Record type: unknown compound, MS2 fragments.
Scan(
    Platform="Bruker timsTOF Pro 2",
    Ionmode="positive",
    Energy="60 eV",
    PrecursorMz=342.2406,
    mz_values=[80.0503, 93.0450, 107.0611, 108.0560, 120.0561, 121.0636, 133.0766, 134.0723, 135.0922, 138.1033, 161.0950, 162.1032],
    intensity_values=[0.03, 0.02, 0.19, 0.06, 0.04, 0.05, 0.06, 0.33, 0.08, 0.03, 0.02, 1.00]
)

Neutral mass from [M+H]+: 342.2406 - 1.0073 = 341.2333 Da.
Exam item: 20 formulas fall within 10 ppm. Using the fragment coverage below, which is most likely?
C18H27N7 +1.6 ppm, 100%
C15H28FN7O -1.8 ppm, 100%
C15H31N7S -8.3 ppm, 100%
C18H32FN3S +9.5 ppm, 100%
Tie-break: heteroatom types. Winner C18H27N7 (+1.6 ppm, RDBE 9); runner-up C15H31N7S needs more element kinds.
Product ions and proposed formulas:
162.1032 C9H12N3+, loss of C9H16N4
135.0922 C8H11N2+, loss of C10H17N5
134.0723 C7H8N3+, loss of C11H20N4
108.0560 C5H6N3+, loss of C13H22N4
107.0611 C6H7N2+, loss of C12H21N5
Give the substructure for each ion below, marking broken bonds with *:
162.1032 *Cc1cnc(N2CCCC2)nc1
Assigned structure CC(C)c1nc2n(n1)CC(NCc1cnc(N3CCCC3)nc1)CC2; molecular formula C18H27N7.
